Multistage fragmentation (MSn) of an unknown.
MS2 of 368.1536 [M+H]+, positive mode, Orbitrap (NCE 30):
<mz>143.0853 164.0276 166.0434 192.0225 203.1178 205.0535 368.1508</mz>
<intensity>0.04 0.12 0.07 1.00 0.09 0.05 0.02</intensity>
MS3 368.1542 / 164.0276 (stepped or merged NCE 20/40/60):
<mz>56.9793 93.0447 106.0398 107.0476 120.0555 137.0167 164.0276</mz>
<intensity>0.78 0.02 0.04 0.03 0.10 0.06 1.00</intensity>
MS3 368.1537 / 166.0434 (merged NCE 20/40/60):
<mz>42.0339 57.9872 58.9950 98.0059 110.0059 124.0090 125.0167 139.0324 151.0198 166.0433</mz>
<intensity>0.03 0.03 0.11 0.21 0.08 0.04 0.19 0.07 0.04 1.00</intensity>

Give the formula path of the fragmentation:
C19H22N5OS+, minus C12H16N2O gives C7H6N3S+
C19H22N5OS+, minus C12H14N2O gives C7H8N3S+
Chemical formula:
C19H21N5OS
Structure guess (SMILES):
Cn1cc(-c2ncc(C(=O)N3CC(CN)C(c4ccccc4)C3)s2)cn1
